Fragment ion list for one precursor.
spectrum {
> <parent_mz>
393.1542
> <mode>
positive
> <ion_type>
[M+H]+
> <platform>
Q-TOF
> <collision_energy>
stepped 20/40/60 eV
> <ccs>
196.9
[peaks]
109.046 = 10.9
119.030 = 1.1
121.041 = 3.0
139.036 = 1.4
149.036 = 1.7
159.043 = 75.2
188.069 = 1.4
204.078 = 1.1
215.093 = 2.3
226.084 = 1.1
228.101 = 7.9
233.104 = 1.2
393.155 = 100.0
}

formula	C19H19F3N4O2
smiles	NC(=O)c1ccc(C(=O)NC2CCN(Cc3ccc(C(F)(F)F)cc3)C2)nc1
